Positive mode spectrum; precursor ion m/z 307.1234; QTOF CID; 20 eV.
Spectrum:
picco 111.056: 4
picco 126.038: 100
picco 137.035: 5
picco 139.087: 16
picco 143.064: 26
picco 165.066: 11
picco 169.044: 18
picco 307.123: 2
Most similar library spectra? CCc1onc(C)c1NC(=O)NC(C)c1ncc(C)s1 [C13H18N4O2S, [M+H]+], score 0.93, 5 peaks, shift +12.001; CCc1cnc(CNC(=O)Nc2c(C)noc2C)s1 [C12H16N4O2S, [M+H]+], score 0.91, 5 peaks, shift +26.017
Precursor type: [M+H]+
Exact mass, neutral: 306.1150
Elemental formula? C14H18N4O2S
Which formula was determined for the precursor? C14H19N4O2S+
Translate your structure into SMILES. CCOc1ncccc1NC(=O)NC(C)c1nc(C)cs1
